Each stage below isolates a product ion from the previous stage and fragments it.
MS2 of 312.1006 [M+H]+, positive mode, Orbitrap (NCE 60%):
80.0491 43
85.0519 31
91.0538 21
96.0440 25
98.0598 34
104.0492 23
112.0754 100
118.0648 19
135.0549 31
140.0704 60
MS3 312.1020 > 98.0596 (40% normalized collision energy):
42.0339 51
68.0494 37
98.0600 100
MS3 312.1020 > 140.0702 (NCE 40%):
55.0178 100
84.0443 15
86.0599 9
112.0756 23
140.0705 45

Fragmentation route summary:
C13H18N3O4S+ -(C8H10N2O3S)-> C5H8NO+
C13H18N3O4S+ -(C6H8N2O2S)-> C7H10NO2+
State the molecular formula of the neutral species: C13H17N3O4S. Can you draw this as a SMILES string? C1OCCN(C(=O)c2ccc(S(=O)(=O)NC)nc2)C12CC2.
